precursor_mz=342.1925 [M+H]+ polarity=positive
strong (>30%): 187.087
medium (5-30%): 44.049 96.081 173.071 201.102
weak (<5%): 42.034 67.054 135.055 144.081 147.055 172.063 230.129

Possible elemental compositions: C18H23N5O2 (+0.1 ppm), C13H26F3N5S (-2.6 ppm), C16H28N3O3P (-4.7 ppm); 16 CHNOPSFCl formulas within 5 ppm
Provide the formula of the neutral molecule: C18H23N5O2
What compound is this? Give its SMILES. CC(C)c1noc(CN2CCC(n3c(=O)[nH]c4ccccc43)CC2)n1
Instrument: Orbitrap ID-X
Energy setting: 60% (normalized)
